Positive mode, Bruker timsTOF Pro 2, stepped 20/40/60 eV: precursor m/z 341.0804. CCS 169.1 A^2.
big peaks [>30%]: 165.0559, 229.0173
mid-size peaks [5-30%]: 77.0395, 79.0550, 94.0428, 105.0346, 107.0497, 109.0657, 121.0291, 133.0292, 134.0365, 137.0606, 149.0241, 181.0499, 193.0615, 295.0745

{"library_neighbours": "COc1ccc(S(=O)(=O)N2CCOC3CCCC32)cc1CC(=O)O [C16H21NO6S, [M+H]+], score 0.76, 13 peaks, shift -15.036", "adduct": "[M+H]+", "candidate_formulas": "C11H18Cl2F4N2O (-0.3 ppm), C14H16N2O6S (+0.6 ppm), C9H16F4N2O5S (+4.5 ppm), C13H21ClO6S (-4.7 ppm); 115 CHNOPSFCl formulas within 10 ppm", "formula": "C14H16N2O6S", "precursor_ion": "C14H17N2O6S+", "fragments": "229.0173 C9H9O5S+, 165.0559 C9H9O3+, 137.0606 C8H9O2+", "smiles": "CCc1oncc1NS(=O)(=O)c1ccc(OC)c(CC(=O)O)c1"}
